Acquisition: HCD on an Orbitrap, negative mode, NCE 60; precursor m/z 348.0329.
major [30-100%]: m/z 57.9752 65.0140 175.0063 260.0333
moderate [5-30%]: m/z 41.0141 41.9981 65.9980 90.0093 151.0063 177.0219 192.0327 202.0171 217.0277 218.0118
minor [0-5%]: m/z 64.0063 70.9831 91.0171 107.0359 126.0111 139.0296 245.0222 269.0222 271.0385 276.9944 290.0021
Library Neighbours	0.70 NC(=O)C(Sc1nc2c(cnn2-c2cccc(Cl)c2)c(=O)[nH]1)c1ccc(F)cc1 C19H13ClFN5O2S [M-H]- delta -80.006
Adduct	[M-H]-
Formula	C14H12ClN5O2S
Precursor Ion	C14H11ClN5O2S-
Diagnostic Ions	41.9981 = cyanate
Groups	amide, thioether, benzene ring, pyrazole, pyrimidine, aryl chloride
Smiles	CC(Sc1nc2c(cnn2-c2cccc(Cl)c2)c(=O)[nH]1)C(N)=O
Name	HS38
